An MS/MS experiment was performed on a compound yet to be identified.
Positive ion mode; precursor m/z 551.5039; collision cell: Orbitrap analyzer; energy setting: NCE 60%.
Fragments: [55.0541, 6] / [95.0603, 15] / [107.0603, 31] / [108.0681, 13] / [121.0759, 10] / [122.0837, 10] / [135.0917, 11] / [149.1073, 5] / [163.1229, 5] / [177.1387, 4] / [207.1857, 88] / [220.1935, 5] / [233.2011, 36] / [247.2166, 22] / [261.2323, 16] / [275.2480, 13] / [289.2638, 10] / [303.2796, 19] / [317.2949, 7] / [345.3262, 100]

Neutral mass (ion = [M+H]+): 551.5039 - 1.0073 = 550.4966 Da.
Mass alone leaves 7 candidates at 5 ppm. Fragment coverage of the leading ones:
C26H60F2N10 -0.8 ppm, 8%
C36H62N4 -1.5 ppm, 100%
C33H63FN4O -3.6 ppm, 100%
C28H63FN6O3 +3.7 ppm, 7%
C35H67ClN2 -4.8 ppm, 32%
Parsimony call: C36H62N4 (-1.5 ppm, RDBE 8) beats C33H63FN4O, which covers the fragments equally but needs more heteroatom kinds.
Can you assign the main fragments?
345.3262 C23H41N2+, loss of C13H22N2
247.2166 C16H27N2+, loss of C20H36N2
233.2011 C15H25N2+, loss of C21H38N2
207.1857 C13H23N2+, loss of C23H40N2
107.0603 C6H7N2+, loss of C30H56N2
Compound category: Hydropyridines
Compound: Octenidine. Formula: C36H62N4. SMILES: C(CCCCCCCCn1ccc(=NCCCCCCCC)cc1)Cn1ccc(=NCCCCCCCC)cc1.
